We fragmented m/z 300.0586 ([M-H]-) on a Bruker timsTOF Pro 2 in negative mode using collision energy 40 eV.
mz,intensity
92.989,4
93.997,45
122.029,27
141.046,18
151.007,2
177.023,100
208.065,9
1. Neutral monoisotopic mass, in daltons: 301.0652
2. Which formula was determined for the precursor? C12H15ClN3O2S-
3. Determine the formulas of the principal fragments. 208.065 C10H11ClN3-, 177.023 C9H6ClN2-, 141.046 C9H5N2-, 122.029 C3H8NO2S-, 93.997 CH4NO2S-, 92.989 CH3NO2S-
4. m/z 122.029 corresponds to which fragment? C3H8NO2S-
5. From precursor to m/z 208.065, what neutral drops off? C2H4O2S
6. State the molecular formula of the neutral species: C12H16ClN3O2S
7. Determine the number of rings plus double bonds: 6
8. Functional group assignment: sulfonamide; benzene ring; imidazole; aryl chloride
9. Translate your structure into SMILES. CCS(=O)(=O)N(C)C(C)c1nc2cc(Cl)ccc2[nH]1
